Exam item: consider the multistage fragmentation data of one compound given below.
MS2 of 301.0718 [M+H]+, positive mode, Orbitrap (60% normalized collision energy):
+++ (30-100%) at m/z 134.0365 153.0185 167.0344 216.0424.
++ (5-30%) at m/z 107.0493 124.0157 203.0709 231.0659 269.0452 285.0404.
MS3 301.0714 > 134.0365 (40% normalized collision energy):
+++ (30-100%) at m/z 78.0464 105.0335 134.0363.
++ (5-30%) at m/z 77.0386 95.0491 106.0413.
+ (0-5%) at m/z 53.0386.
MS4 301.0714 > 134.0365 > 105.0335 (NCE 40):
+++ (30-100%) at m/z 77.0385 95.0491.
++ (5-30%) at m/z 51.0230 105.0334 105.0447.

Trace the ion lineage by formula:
C16H13O6+ -(C8H7O4)-> C8H6O2+ -(CHO)-> C7H5O+
Question: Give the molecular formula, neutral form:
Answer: C16H12O6
Question: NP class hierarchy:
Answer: Shikimates and Phenylpropanoids; Isoflavonoids
Question: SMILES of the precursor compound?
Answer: c1c(O)cc2occ(-c3ccc(O)cc3O)c(=O)c2c1OC
Question: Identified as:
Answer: Barpisoflavone A
Question: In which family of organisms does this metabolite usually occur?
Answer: Fabaceae
